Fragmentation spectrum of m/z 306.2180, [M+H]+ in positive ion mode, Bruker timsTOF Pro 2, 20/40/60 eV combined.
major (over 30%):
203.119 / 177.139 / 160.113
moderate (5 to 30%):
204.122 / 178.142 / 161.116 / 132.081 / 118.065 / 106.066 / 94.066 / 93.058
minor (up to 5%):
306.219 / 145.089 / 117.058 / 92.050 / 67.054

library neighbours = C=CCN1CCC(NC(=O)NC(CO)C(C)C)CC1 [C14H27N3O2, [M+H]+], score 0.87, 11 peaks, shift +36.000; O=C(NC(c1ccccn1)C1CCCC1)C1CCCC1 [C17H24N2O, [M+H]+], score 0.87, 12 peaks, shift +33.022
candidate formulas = C17H27N3O2 (+1.3 ppm), C12H28ClN7 (+4.1 ppm), C15H26F3N3 (+9.3 ppm); 9 CHNOPSFCl formulas within 10 ppm
formula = C17H27N3O2
smiles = CC(C)C(CO)NC(=O)NC(c1ccccn1)C1CCCC1
